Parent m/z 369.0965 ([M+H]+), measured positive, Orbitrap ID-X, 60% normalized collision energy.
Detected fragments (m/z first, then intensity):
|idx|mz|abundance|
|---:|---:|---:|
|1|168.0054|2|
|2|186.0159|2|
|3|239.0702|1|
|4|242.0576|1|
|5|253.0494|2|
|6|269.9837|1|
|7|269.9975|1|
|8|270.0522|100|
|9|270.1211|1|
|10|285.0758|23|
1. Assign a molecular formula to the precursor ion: C20H17O7+
2. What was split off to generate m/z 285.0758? C4H4O2
3. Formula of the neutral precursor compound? C20H16O7
4. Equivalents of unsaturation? 13
5. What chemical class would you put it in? Phenylpropanoids and polyketides / Flavonoids
6. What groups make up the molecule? ester, methoxy, benzene ring
7. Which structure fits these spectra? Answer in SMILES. COc1c(OC(C)=O)cc(OC(C)=O)c2c(=O)cc(-c3ccccc3)oc12
8. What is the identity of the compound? 5,7-Diacetoxy-8-methoxyflavone
